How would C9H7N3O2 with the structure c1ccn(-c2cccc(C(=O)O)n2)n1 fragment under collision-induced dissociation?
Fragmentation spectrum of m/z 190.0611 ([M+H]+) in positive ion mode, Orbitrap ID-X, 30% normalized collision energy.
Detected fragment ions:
69.0444 41 C3H5N2+
117.0443 34
135.0549 81
144.0553 151 C8H6N3+
162.0658 999 C8H8N3O+
190.0607 92 C9H8N3O2+
